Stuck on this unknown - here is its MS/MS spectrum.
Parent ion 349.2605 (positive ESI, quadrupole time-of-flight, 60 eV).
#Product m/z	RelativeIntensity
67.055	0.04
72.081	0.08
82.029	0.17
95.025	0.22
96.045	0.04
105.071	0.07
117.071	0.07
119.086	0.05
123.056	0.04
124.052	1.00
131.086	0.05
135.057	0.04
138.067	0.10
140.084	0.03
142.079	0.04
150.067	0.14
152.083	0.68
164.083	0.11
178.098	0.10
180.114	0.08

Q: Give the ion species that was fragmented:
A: [M+H]+
Q: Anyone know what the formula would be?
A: C19H32N4O2
Q: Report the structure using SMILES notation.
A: C(O)(CN1CCCN(c2nccc(OCC)n2)CC1)C1CCCCC1
